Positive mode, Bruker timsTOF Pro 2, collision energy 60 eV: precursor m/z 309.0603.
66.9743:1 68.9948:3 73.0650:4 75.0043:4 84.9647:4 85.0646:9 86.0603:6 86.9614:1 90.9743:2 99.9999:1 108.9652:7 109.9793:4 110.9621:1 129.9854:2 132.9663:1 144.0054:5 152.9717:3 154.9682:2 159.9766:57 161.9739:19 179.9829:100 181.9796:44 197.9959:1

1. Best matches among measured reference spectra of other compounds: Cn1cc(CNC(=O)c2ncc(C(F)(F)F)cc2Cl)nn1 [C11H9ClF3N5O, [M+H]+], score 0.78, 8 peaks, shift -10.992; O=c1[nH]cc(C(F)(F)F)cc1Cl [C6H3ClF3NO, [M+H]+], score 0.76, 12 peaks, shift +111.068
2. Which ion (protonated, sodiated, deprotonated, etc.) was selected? [M+H]+
3. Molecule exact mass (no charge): 308.0539
4. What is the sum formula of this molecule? C12H12ClF3N2O2
5. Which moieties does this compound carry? amide, methoxy, pyridine, trifluoromethyl, aryl chloride
6. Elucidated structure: FC(F)(F)c1cnc(C(=O)NC2CC2(C)OC)c(Cl)c1
